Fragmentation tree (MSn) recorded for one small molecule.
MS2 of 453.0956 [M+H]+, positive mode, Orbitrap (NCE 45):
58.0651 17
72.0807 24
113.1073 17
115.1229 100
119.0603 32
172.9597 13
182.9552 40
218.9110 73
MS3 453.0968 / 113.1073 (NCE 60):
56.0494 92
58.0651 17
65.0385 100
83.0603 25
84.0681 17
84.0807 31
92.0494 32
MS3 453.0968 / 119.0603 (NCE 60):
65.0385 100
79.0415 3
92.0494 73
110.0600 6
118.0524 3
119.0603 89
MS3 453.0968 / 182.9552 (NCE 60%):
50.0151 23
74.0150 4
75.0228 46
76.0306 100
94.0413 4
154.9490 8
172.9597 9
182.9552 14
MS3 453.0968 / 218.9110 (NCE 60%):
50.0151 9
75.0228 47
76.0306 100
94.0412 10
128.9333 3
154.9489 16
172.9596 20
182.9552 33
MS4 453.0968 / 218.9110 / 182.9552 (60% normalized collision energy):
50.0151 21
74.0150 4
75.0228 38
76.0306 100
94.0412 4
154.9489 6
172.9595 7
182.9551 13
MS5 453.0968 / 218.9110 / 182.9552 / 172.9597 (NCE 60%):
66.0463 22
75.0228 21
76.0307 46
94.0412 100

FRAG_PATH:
C19H26BrN4O2S+, minus C13H13BrN2O2S gives C6H13N2+
C19H26BrN4O2S+, minus C12H19BrN2O2S gives C7H7N2+
C19H26BrN4O2S+, minus C13H22N4 gives C6H4BrO2S+
1. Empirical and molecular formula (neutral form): C19H25BrN4O2S
2. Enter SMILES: CCN1CCN(C(CNS(=O)(=O)c2ccc(Br)cc2)c2cccnc2)CC1
